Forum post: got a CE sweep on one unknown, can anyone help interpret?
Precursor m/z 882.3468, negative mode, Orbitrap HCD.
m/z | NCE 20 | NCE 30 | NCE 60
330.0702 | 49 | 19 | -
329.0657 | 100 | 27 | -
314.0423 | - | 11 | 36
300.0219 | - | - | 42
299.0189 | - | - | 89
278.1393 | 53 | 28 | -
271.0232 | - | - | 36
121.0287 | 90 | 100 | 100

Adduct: [M+Cl]-
Fragments: 278.1393 C15H20NO4-
Formula: C46H57NO14
Smiles: C12(C)C(=O)C(OC(C)=O)C3=C(C)C(OC(=O)C(O)C(NC(=O)CCCCC)c4ccccc4)CC(O)(C(OC(=O)c4ccccc4)C1C1(OC(C)=O)COC1CC2O)C3(C)C
Name: Taxol C
